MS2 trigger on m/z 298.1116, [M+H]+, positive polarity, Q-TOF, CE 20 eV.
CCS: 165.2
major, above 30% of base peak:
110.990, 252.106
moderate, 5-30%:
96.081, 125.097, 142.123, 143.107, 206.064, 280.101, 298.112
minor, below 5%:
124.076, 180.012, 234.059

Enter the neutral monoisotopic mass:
297.1035
Assign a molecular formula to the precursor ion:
C14H20NO4S+
Which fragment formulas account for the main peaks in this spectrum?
280.101 C14H18NO3S+; 252.106 C13H18NO2S+; 143.107 C8H15O2+; 142.123 C8H16NO+; 110.990 C5H3OS+
What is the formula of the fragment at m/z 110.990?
C5H3OS+
Which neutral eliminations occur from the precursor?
H2O (water) to 280.101; CH2O2 (formic acid (or H2O + CO)) to 252.106
Best-fit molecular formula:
C14H19NO4S
Determine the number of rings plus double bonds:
6
Annotated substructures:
carboxylic acid; amide; thiophene
Best-matching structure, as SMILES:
CCOC1CC(NC(=O)c2ccsc2)(C(=O)O)C1(C)C
